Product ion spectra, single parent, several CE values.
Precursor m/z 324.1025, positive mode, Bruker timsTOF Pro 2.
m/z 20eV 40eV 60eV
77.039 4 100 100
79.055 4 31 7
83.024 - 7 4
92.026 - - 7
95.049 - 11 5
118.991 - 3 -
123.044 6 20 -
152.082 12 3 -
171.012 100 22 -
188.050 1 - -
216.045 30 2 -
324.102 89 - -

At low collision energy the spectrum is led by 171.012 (C7H7O3S+); at high energy, 77.039 (C6H5+) takes over.
1. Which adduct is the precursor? [M+H]+
2. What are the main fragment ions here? 216.045 C7H10N3O3S+; 171.012 C7H7O3S+; 152.082 C7H10N3O+; 95.049 C6H7O+; 79.055 C6H7+; 77.039 C6H5+
3. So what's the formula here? C14H17N3O4S
4. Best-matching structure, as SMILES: COc1ccccc1S(=O)(=O)N1CCC(c2nc(C)no2)C1
